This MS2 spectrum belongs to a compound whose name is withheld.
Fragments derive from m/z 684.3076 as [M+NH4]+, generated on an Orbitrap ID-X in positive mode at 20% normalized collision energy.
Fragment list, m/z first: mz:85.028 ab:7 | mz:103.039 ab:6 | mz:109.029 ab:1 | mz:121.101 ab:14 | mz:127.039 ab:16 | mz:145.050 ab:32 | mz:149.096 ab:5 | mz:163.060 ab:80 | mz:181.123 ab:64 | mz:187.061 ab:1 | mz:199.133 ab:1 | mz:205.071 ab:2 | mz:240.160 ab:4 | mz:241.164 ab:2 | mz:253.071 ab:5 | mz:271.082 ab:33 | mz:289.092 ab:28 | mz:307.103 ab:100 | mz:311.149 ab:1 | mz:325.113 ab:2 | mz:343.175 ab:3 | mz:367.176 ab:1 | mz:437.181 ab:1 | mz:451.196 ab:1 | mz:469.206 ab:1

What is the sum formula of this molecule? C29H46O17. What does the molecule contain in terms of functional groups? carboxylic acid, ester, alcohol, methoxy, glycoside. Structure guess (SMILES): C=CC(C)(CCC=C(C)C(=O)OC)OC1OC(COC(=O)CC(C)(O)CC(=O)O)C(OC2OC(CO)C(O)C(O)C2O)C(O)C1O.
